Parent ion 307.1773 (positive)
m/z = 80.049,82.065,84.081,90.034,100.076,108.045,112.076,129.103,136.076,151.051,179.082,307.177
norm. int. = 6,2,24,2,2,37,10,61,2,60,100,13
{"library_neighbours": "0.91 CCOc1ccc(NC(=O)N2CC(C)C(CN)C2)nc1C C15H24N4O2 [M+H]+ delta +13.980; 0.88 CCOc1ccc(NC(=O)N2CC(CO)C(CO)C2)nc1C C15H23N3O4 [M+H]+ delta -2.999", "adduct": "[M+H]+", "formula": "C15H22N4O3", "fragments": "179.082 C9H11N2O2+, 151.051 C7H7N2O2+, 129.103 C6H13N2O+, 112.076 C6H10NO+, 108.045 C6H6NO+, 84.081 C5H10N+, 80.049 C5H6N+", "smiles": "CCOc1ccc(NC(=O)N2CCC(C)(C(N)=O)C2)nc1C", "instrument": "Bruker timsTOF Pro 2", "collision_energy": "stepped 20/40/60 eV", "ccs": "175.3"}
